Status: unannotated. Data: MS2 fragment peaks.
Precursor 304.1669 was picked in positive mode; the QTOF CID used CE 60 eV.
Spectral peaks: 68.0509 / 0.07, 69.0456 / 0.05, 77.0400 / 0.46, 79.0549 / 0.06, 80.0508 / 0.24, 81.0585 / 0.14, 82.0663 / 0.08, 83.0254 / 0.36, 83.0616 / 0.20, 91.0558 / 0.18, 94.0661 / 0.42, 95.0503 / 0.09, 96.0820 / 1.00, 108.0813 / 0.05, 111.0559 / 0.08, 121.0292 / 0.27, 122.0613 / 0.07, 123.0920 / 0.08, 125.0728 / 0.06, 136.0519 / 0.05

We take [M+H]+, so the intact neutral weighs 304.1669 - 1.0073 = 303.1596 Da.
Of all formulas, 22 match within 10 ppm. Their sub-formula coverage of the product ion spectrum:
C9H21N9OS +2.1 ppm, 100%
C16H21N3O3 +4.4 ppm, 100%
C11H19F2N7O -7.6 ppm, 100%
Fragment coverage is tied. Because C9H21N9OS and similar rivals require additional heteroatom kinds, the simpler C16H21N3O3 is chosen (+4.4 ppm; RDBE 8).
What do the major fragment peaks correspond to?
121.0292 C7H5O2+, loss of C9H17N3O
96.0820 C6H10N+, loss of C10H12N2O3
94.0661 C6H8N+, loss of C10H14N2O3
91.0558 C7H7+, loss of C9H15N3O3
83.0616 C4H7N2+, loss of C12H15NO3
83.0254 C3H3N2O+, loss of C13H19NO2
81.0585 C5H7N+, loss of C11H15N2O3
80.0508 C5H6N+, loss of C11H16N2O3
77.0400 C6H5+, loss of C10H17N3O3; phenyl
The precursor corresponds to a C16H21N3O3 species with structure COc1ccccc1OCCN1CCC(c2nc(C)no2)C1.
